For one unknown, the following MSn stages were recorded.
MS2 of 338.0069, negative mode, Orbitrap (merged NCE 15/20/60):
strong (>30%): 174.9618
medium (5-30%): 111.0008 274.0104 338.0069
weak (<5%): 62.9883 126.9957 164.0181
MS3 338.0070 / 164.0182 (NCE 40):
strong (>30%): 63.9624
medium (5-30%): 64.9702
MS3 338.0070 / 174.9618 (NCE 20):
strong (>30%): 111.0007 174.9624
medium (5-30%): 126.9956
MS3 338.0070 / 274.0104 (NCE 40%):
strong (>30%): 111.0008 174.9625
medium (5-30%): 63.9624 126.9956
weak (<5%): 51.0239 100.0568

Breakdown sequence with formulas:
C12H11ClF2NO4S-, minus C7H4ClFO2 gives C5H7FNO2S-
C12H11ClF2NO4S-, minus CHFO2 gives C11H10ClFNO2S-
Precursor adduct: [M-H]-
Candidate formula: C12H12ClF2NO4S
Identify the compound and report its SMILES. O=C(O)C1CCN(S(=O)(=O)c2cccc(Cl)c2)CC1(F)F
